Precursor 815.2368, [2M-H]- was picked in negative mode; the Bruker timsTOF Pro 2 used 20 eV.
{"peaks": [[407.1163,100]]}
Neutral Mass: 408.1216
Formula: C16H20N6O5S
Rdbe: 10
